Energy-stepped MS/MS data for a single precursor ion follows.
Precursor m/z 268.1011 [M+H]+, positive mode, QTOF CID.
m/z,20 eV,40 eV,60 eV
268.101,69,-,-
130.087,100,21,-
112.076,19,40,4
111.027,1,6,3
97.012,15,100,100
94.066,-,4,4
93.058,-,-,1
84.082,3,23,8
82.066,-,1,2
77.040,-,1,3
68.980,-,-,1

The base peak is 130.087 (C6H12NO2+) when the collision energy is low and 97.012 (C5H5S+) when it is high.
FRAGMENTS	130.087 C6H12NO2+, 112.076 C6H10NO+, 97.012 C5H5S+, 84.082 C5H10N+
FORMULA	C13H17NO3S
SMILES	O=C(O)C1CCN(C(=O)CCc2cccs2)CC1
